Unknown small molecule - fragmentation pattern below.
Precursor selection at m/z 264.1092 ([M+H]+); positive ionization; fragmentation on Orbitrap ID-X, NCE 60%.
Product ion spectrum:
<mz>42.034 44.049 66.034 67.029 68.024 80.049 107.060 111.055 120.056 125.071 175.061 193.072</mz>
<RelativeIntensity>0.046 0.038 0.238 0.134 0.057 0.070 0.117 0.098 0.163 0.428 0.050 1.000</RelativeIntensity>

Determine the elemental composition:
C11H13N5O3
Elucidated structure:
Cc1cc(C)n2nc(C(=O)N(C)CC(=O)O)nc2n1
